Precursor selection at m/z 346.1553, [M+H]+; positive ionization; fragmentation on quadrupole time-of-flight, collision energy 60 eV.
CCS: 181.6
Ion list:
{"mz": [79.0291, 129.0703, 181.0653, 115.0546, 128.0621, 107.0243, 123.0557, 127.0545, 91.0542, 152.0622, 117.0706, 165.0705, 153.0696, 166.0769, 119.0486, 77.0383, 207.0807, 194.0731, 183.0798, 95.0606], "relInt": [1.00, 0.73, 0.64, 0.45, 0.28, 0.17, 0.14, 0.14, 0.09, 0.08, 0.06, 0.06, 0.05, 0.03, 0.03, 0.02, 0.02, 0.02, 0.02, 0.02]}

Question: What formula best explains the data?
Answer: C21H19N3O2
Question: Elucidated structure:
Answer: O=C(c1cnccn1)N1CCC(c2cccc(Oc3ccccc3)c2)C1
Question: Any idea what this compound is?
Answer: 2-[3-(3-phenoxyphenyl)pyrrolidine-1-carbonyl]pyrazine
